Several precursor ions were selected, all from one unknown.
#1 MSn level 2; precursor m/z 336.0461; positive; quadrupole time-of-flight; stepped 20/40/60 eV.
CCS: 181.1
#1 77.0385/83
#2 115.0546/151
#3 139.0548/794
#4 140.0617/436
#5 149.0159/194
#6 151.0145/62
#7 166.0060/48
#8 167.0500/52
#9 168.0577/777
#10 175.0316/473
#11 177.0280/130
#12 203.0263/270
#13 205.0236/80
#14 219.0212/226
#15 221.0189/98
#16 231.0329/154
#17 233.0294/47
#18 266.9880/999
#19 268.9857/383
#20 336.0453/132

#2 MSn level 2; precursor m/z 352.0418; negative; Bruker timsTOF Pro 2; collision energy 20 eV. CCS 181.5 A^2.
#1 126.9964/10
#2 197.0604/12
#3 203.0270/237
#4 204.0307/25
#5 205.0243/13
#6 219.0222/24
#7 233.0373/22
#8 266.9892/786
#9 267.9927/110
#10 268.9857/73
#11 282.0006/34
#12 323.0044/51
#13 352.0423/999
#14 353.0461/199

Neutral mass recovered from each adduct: 353.0494 from 336.0461 as [M+H-H2O]+, 353.0491 from 352.0418 as [M-H]-.
1. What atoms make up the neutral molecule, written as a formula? C16H16ClNO4S
2. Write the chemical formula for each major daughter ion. from the [M-H]- precursor, 323.0044 C14H10ClNO4S-; 282.0006 C12H9ClNO3S-; 266.9892 C12H8ClO3S-; 203.0270 C12H8ClO-
3. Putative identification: 3-chloro-N-[1-(hydroxymethyl)cyclopropyl]-4-phenoxybenzene-1-sulfonamide
4. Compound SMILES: O=S(=O)(NC1(CO)CC1)c1ccc(Oc2ccccc2)c(Cl)c1
